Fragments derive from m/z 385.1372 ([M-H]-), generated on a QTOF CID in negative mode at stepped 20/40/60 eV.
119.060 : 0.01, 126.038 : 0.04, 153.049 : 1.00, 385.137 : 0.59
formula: C16H26N4O3S2
fragments: 153.049 C7H9N2S-, 126.038 C6H8NS-
rdbe: 6
groups: sulfonamide, urea, piperidine, thiazole
smiles: CCCS(=O)(=O)N1CCC(NC(=O)Nc2nc3c(s2)CCCC3)CC1
